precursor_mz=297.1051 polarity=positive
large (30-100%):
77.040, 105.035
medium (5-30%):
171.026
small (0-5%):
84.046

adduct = [M+H]+
neutral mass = 296.0972
formula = C14H14F2N2O3
smiles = N#CCC1(O)CCN(Cc2cccc3c2OC(F)(F)O3)C1
name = 2-{1-[(2,2-difluoro-1,3-dioxaindan-4-yl)methyl]-3-hydroxypyrrolidin-3-yl}acetonitrile
instrument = Bruker timsTOF Pro 2
collision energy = 60 eV
ccs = 163.9
